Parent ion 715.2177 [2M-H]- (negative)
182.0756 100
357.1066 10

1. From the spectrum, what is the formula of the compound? C14H22N4O3S2
2. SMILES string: O=C(Nc1nnc(C2CCCCC2)s1)NC1CCS(=O)(=O)CC1
3. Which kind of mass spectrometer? Bruker timsTOF Pro 2
4. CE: 60 eV
5. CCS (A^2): 275.4
